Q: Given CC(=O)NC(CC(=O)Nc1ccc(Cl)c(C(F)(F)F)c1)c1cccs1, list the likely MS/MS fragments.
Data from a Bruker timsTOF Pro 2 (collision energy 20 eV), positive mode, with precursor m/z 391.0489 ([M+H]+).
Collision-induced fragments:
332.0120 [26];
290.0014 [54];
196.0431 [30];
154.0325 [31];
137.0061 [24];
111.0266 [100]
